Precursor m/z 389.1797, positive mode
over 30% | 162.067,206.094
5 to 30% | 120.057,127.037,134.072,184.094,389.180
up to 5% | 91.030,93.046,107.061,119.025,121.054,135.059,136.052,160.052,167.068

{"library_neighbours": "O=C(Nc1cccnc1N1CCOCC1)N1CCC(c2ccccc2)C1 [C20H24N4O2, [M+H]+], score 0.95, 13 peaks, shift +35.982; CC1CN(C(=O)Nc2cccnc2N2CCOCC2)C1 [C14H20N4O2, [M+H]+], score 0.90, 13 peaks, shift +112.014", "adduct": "[M+H]+", "candidate_formulas": "C15H28N6O2S2 (+2.3 ppm), C18H28O9 (-2.3 ppm), C20H22F2N4O2 (+3.5 ppm), C14H24N6O7 (+4.6 ppm), C18H21F5N4 (+9.8 ppm); 100 CHNOPSFCl formulas within 10 ppm", "formula": "C20H22F2N4O2", "smiles": "O=C(Nc1cccnc1N1CCOCC1)N1CC(Cc2ccc(F)cc2F)C1", "instrument": "Bruker timsTOF Pro 2", "collision_energy": "stepped 20/40/60 eV", "ccs": "191.9"}
